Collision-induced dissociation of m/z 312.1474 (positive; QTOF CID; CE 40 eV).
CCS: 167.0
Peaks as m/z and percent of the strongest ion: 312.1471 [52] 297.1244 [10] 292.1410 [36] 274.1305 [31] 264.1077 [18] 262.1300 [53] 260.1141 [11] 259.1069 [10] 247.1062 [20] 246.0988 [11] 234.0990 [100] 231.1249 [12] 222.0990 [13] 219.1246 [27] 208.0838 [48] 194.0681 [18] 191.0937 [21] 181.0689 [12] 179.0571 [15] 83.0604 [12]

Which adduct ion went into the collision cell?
[M+H]+
Molecule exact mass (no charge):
311.1394
Annotated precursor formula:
C13H19FN5O3+
What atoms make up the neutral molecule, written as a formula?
C13H18FN5O3
Sum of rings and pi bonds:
7
Elucidated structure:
Cn1c(N2CCCC(F)(CO)C2)nc2c1c(=O)[nH]c(=O)n2C
